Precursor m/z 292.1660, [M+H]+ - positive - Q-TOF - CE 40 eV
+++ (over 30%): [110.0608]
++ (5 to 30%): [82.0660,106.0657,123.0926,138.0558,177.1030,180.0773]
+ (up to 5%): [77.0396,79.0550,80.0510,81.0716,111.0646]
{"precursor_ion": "C15H22N3O3+", "formula": "C15H21N3O3", "rdbe": "7", "groups": "lactam; methoxy", "smiles": "C=C1CC(C)(c2noc(C3CC(=O)N(CCOC)C3)n2)C1"}
